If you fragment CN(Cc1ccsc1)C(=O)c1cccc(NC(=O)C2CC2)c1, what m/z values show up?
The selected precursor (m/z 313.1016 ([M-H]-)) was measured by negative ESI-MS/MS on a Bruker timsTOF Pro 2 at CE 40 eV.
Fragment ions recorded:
mz	Rel. Int.
313.103	36
311.088	6
245.075	6
243.060	6
217.099	87
215.083	7
202.033	9
200.018	7
175.051	8
161.075	7
160.077	100
159.069	47
152.018	9
149.072	92
124.023	9
118.030	5
92.051	16
90.035	5
84.046	5
82.996	7
Collision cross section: 177.5
